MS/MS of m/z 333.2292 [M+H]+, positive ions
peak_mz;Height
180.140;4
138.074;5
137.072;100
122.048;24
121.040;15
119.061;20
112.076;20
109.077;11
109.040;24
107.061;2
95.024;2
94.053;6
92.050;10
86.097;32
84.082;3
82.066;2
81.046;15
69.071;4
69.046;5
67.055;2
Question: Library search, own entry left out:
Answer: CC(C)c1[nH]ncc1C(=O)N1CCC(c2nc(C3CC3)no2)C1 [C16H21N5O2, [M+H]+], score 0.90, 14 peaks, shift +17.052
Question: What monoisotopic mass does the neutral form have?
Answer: 332.2212
Question: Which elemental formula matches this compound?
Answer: C18H28N4O2
Question: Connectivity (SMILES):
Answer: CC(C)c1[nH]ncc1C(=O)NC1CCC(C(=O)N2CCCCC2)C1
Question: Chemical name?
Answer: N-[(1S,3R)-3-(piperidine-1-carbonyl)cyclopentyl]-5-(propan-2-yl)-1H-pyrazole-4-carboxamide
Question: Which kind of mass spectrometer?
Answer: Bruker timsTOF Pro 2
Question: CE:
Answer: 60 eV
Question: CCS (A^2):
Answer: 187.0
